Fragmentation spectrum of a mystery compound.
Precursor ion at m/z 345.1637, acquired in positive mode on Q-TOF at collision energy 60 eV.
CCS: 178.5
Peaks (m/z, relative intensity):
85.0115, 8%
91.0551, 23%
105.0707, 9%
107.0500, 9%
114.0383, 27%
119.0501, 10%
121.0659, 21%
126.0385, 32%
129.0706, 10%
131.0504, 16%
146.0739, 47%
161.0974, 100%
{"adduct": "[M+H]+", "formula": "C19H24N2O2S", "smiles": "C1(CC(=O)NCCc2csc(C)n2)CCCc2cc(OC)ccc21"}
